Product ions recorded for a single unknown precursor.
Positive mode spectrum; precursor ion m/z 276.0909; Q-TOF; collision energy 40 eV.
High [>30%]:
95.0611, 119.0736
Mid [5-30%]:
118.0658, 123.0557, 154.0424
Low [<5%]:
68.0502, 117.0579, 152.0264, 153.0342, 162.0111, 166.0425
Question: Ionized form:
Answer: [M+H]+
Question: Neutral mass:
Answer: 275.0825
Question: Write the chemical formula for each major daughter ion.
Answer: 154.0424 C8H9ClN+, 119.0736 C8H9N+, 95.0611 C5H7N2+
Question: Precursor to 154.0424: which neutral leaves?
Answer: C6H6N2O
Question: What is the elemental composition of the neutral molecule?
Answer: C14H14ClN3O
Question: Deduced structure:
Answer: Cn1cc(CC(=O)N2CCc3c(Cl)cccc32)cn1
